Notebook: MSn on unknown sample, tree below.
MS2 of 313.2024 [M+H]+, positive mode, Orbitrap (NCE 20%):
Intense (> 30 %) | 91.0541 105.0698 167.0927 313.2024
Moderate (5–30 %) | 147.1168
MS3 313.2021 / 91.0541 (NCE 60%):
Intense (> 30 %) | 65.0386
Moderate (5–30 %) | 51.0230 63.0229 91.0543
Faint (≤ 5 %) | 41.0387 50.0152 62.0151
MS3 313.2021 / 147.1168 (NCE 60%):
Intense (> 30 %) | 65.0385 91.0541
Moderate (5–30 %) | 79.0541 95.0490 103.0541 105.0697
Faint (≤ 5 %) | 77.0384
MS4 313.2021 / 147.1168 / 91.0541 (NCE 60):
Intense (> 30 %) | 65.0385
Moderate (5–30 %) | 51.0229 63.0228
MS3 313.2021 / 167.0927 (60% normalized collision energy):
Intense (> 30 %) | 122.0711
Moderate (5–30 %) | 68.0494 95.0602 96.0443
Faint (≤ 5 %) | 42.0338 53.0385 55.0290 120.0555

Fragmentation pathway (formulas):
C18H25N4O+, minus C11H18N4O gives C7H7+
C18H25N4O+, minus C7H10N4O gives C11H15+, minus C4H8 gives C7H7+
C18H25N4O+, minus C11H14 gives C7H11N4O+
formula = C18H24N4O
smiles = CC(C)CC(NC(=O)C1CCn2ncnc2C1)c1ccccc1
